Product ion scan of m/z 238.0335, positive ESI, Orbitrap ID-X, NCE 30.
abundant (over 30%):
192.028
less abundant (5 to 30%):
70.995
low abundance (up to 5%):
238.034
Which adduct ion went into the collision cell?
[M+H]+
MolecularFormula:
C11H8FNO2S
Product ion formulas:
192.028 C10H7FNS+
Output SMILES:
O=C(O)Cc1csc(-c2ccc(F)cc2)n1
